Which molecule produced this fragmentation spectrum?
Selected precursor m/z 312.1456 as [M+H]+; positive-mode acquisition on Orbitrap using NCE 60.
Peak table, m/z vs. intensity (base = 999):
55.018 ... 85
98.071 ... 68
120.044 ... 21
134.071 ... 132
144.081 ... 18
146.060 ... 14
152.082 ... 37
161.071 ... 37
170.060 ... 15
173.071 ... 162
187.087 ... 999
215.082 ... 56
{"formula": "C16H17N5O2", "smiles": "n1cc(NC(=O)CCCc2nc(=O)c3ccccc3[nH]2)cn1C"}
